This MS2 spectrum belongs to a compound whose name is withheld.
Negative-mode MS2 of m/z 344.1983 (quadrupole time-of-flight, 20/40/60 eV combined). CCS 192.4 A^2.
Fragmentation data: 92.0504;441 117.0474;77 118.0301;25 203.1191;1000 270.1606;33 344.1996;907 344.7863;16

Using [M-H]-, the arithmetic 344.1983 + 1.0073 gives 345.2056 Da for M.
formula_candidates=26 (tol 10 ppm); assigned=C19H27N3O3; error=+1.0 ppm; rdbe=8
Product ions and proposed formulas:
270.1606 C16H20N3O-, loss of C3H6O2 (methyl acetate or propionic acid)
203.1191 C12H15N2O-, loss of C7H11NO2
117.0474 C7H5N2-, loss of C12H21NO3
92.0504 C6H6N-, loss of C13H20N2O3
So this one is N-cyclopentyl-2-[2-(4-hydroxypiperidin-1-yl)acetamido]benzamide, C19H27N3O3, with SMILES O=C(CN1CCC(O)CC1)Nc1ccccc1C(=O)NC1CCCC1.
